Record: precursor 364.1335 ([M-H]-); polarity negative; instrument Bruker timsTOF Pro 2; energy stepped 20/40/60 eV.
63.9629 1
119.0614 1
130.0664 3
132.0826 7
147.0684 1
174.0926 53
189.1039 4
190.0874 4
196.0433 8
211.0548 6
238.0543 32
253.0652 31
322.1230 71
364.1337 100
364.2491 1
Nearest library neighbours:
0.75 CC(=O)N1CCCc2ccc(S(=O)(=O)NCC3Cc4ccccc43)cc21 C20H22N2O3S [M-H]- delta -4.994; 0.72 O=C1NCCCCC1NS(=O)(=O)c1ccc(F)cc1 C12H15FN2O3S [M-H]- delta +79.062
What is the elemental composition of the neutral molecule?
C17H23N3O4S
Q: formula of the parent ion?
C17H22N3O4S-
Assign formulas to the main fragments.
322.1230 C15H20N3O3S-, 253.0652 C11H13N2O3S-, 238.0543 C11H12NO3S-, 196.0433 C9H10NO2S-, 174.0926 C11H12NO-
RDBE:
8
Detected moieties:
amide; lactam; sulfonamide; benzene ring
2D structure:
CC(=O)N1CCCc2cc(S(=O)(=O)NC3CCCCNC3=O)ccc21
